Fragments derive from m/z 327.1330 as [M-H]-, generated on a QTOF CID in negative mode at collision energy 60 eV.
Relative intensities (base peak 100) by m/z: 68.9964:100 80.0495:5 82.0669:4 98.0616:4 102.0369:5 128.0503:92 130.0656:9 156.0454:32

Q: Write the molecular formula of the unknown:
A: C16H19F3N2O2
Q: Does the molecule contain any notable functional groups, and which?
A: alcohol; urea; benzene ring; pyrrolidine; trifluoromethyl
Q: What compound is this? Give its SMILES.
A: C(O)C1CCCN1C(=O)NC1(C(F)(F)F)CCc2ccccc21
